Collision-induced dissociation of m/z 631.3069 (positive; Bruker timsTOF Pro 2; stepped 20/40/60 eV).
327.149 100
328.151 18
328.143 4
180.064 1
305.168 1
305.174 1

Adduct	[2M+Na]+
Formula	C17H21FN2O2
